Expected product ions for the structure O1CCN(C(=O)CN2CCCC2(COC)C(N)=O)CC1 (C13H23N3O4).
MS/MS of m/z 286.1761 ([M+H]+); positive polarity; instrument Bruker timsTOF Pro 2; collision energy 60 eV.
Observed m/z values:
over 30%: m/z 114.092 [C6H12NO+]; 98.060 [C5H8NO+]; 126.092 [C7H12NO+]; 82.066 [C5H8N+]; 94.066 [C6H8N+]; 96.081 [C6H10N+]
5 to 30%: m/z 100.076 [C5H10NO+]; 111.068 [C6H9NO+]; 110.060 [C6H8NO+]; 85.065 [C5H9O+]; 80.050 [C5H6N+]; 112.075 [C6H10NO+]
CCS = 165.4
